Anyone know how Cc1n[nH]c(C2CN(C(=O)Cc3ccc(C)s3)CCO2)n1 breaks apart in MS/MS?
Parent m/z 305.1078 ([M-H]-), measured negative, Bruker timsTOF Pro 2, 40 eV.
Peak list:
mz:96.0579 int:7.0 [C4H6N3-];
mz:108.0570 int:6.7 [C5H6N3-];
mz:137.0835 int:14.2 [C6H9N4-];
mz:137.0864 int:12.2;
mz:149.0816 int:8.0 [C7H9N4-];
mz:167.0939 int:100.0 [C7H11N4O-]
